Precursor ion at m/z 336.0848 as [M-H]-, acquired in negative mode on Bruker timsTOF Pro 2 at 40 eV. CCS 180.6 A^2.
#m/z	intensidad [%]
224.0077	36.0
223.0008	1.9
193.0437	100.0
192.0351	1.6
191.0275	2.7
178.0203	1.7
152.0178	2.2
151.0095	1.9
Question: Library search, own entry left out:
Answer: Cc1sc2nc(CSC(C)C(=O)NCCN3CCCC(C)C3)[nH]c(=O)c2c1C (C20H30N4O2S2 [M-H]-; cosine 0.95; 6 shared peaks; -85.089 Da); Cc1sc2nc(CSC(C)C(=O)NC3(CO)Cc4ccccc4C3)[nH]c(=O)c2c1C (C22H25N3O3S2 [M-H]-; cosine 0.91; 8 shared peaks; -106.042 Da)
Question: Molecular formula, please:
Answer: C15H19N3O2S2
Question: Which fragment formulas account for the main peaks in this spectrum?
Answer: 224.0077 C9H8N2OS2-; 193.0437 C9H9N2OS-
Question: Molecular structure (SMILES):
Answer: Cc1sc2nc(CSC(C)C(=O)NC3CC3)[nH]c(=O)c2c1C
